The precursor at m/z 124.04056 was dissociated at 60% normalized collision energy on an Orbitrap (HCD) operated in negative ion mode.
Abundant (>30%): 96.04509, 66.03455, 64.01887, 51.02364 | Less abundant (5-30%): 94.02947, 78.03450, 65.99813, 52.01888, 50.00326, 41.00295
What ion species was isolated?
[M-H]-
Provide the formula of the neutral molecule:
C6H7NO2
Molecular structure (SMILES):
OCc1ccc(O)cn1
Compound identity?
6-(hydroxymethyl)pyridin-3-ol
